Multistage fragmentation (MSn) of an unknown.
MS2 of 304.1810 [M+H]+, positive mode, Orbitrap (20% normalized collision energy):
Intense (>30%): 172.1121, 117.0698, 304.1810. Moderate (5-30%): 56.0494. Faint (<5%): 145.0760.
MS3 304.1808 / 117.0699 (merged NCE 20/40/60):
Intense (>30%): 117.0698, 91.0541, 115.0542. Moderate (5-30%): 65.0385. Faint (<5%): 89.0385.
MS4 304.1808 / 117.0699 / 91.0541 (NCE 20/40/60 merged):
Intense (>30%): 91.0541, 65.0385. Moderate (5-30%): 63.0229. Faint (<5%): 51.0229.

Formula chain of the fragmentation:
C20H22N3+, minus C11H13N3 gives C9H9+, minus C2H2 gives C7H7+
Formula	C20H21N3
Smiles	c1ccc2c(c1)CC(N1CC(n3c(C)nc4ccccc43)C1)C2
